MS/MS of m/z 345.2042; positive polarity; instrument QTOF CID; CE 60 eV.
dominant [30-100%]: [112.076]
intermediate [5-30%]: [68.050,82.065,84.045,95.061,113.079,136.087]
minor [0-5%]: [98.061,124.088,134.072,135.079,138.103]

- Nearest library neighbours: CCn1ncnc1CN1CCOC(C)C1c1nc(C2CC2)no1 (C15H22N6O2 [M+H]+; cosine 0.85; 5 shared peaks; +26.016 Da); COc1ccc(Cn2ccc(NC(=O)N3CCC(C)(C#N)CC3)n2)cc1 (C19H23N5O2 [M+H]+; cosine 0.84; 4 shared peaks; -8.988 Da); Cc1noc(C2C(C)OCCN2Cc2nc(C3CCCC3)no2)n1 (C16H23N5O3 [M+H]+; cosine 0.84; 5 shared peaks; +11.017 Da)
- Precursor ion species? [M+H]+
- Neutral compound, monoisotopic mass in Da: 344.1961
- Predicted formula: C17H24N6O2
- Which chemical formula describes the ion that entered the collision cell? C17H25N6O2+
- Proposed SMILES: CC1OCCN(Cc2nnc(C3CC3)n2C)C1c1nc(C2CC2)no1
